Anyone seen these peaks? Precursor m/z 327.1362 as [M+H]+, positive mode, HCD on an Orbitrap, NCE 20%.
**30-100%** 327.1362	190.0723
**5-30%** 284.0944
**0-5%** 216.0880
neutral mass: 326.1291
candidate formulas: C16H15FN6O (-0.7 ppm), C13H24F2N2OS2 (-2.7 ppm), C15H22N2O4S (-3.4 ppm); 28 CHNOPSFCl formulas within 5 ppm
formula: C16H15FN6O
smiles: C1CN(c2ccc(F)cc2)CCN1C(=O)c1nc2ncccn2n1
